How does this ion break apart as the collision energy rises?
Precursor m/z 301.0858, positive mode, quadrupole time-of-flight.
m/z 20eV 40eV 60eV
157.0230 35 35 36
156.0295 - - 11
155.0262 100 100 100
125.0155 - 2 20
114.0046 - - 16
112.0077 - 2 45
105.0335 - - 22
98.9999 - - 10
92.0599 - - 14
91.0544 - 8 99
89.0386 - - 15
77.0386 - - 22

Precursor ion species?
[M+H]+
Main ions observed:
155.0262 C8H8ClO+, 125.0155 C7H6Cl+, 112.0077 C6H5Cl+, 105.0335 C7H5O+, 91.0544 C7H7+, 89.0386 C7H5+, 77.0386 C6H5+
What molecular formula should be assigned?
C15H13ClN4O
Best-matching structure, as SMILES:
COc1ccc(Cn2ccnc2-c2cnccn2)c(Cl)c1
Best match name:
2-{1-[(2-chloro-4-methoxyphenyl)methyl]-1H-imidazol-2-yl}pyrazine
